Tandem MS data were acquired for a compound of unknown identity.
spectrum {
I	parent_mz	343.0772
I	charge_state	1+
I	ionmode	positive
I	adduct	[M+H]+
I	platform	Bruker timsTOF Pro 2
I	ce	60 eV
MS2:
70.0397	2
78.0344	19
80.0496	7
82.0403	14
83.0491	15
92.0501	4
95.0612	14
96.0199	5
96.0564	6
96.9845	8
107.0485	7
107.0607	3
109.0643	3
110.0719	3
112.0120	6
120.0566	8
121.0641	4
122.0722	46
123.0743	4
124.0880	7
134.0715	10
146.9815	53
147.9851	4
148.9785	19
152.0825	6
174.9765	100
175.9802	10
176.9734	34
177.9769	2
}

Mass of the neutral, [M+H]+ basis: 343.0772 - 1.0073 = 342.0699 Da
Accurate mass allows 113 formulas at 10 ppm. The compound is C14H13ClF2N4O2 (+1.2 ppm, 9 rings plus double bonds).
Main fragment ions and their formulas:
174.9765 C7H2ClF2O+, loss of C7H12N4O
146.9815 C6H2ClF2+, loss of C8H12N4O2
134.0715 C7H8N3+, loss of C7H6ClF2NO2
112.0120 C6H2F2+, loss of C8H12ClN4O2
83.0491 C5H7O+, loss of C9H7ClF2N4O
82.0403 C3H4N3+, loss of C11H10ClF2NO2
80.0496 C5H6N+, loss of C9H8ClF2N3O2
78.0344 C5H4N+, loss of C9H10ClF2N3O2
Here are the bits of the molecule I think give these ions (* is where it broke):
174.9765 *C(=O)c1c(F)ccc(F)c1Cl
146.9815 *c1c(F)ccc(F)c1Cl
112.0120 *c1c(F)ccc(F)c1*
83.0491 *CC1CCOC1*
Match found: C14H13ClF2N4O2 / C1(c2ncn[nH]2)OCCC1CNC(=O)c1c(F)ccc(F)c1Cl
